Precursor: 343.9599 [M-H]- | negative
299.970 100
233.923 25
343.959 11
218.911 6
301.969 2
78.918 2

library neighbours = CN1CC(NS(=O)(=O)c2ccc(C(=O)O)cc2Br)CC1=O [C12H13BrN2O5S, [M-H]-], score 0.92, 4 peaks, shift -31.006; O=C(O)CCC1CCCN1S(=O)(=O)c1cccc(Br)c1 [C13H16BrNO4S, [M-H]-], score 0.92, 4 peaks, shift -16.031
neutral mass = 344.9670
formula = C12H12BrNO4S
rdbe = 7
smiles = C1=CCC(NS(=O)(=O)c2ccc(C(=O)O)cc2Br)C1
instrument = Bruker timsTOF Pro 2
collision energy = 20 eV
ccs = 168.1
